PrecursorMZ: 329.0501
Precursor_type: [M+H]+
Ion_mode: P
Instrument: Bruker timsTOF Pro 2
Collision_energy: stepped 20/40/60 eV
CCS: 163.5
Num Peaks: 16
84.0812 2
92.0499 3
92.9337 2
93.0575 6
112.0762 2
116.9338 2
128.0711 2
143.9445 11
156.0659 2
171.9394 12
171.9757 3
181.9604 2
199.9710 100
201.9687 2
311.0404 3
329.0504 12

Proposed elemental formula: C13H17BrN2O3
Give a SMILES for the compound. CCn1cc(Br)cc1C(=O)N1CCCC(C(=O)O)C1
Identity: 1-(4-bromo-1-ethyl-1H-pyrrole-2-carbonyl)piperidine-3-carboxylic acid
